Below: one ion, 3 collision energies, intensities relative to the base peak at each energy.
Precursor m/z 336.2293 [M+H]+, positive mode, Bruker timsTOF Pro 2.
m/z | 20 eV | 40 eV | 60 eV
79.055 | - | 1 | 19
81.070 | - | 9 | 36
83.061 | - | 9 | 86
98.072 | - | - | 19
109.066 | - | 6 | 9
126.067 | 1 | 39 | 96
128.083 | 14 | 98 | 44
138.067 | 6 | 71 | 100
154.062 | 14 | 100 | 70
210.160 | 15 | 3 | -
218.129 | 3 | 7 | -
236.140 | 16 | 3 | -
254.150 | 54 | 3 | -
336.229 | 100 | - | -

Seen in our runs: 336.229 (C18H30N3O3+) tops the low-energy scan, 138.067 (C6H8N3O+) tops the high-energy scan.
formula	C18H29N3O3
smiles	Cn1c(C)c(NC(=O)C(C)(O)C2CCC2)c(=O)n1C1CCCCC1
